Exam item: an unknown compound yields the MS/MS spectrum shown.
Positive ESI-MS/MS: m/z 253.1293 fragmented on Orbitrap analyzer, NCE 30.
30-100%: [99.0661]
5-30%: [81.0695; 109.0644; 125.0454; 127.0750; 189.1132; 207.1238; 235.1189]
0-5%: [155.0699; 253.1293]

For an [M+H]+ ion, the uncharged species has mass 253.1293 - 1.0073 = 252.1220 Da.
For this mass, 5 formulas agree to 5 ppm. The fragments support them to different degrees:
C9H18F2N4S 0.0 ppm, 59%
C11H16N4O3 -0.9 ppm, 100%
C6H17ClN8O +2.5 ppm, 57%
In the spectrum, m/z 207.1238 is attributed to C10H15N4O+ from C11H16N4O3, which C9H18F2N4S cannot reproduce.
Fragment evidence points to C11H16N4O3; deviation -0.9 ppm, 6 rings plus double bonds.
Which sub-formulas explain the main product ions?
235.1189 C11H15N4O2+, loss of water (H2O)
207.1238 C10H15N4O+, loss of formic acid (or H2O + CO) (CH2O2)
125.0454 C4H5N4O+, loss of C7H12O2
99.0661 C3H7N4+, loss of C8H10O3
81.0695 C6H9+, loss of C5H8N4O3
Formula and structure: C11H16N4O3; Cc1nc(NC(=O)C2CCCC(C(=O)O)C2)n[nH]1
